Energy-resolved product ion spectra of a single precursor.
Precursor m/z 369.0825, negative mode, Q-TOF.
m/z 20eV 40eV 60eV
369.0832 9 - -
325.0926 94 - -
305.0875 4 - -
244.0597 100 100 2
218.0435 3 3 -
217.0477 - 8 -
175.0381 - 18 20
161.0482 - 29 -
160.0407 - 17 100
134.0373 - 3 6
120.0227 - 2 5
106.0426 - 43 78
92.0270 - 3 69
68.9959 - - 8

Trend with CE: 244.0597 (C11H9F3NO2-) dominant early, 160.0407 (C9H6NO2-) dominant late.
{"adduct": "[M-H]-", "formula": "C15H13F3N4O4", "smiles": "O=C(O)C1Cn2cnnc2CN1C(=O)c1ccc(OCC(F)(F)F)cc1"}
